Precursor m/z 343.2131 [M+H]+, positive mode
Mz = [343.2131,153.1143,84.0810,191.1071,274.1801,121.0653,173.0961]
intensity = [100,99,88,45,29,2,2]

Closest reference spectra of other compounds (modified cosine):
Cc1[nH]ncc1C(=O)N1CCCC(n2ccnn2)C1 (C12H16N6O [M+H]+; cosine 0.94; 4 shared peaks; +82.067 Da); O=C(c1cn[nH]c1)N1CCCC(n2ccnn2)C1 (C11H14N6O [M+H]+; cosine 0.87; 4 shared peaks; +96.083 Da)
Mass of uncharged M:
342.2056
What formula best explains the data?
C19H26N4O2
Is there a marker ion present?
84.0810 = tetrahydropyridinium (piperidine type)
Structure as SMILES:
COc1ccccc1CC(C)CC(=O)N1CCCC(n2cncn2)C1
Instrument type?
Bruker timsTOF Pro 2
Energy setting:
20 eV
CCS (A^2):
175.5
